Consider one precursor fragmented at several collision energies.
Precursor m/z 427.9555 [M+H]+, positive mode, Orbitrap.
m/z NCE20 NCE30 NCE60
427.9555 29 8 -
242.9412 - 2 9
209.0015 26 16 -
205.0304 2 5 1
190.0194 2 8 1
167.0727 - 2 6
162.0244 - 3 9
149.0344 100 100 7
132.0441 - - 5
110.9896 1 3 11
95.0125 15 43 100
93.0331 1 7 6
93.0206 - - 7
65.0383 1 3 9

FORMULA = C14H10IN3O3S
SMILES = C(=O)(CSc1nnc(-c2ccco2)o1)Nc1ccc(I)cc1
